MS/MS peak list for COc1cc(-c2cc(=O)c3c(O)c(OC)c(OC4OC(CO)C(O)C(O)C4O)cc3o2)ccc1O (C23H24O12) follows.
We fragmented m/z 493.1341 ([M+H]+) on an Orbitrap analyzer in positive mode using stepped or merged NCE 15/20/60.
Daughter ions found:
168.0058	4
186.0164	2
273.0400	3	C14H9O6+
301.0351	9	C15H9O7+
316.0583	76	C16H12O7+
331.0814	100	C17H15O7+
493.1344	5	C23H25O12+
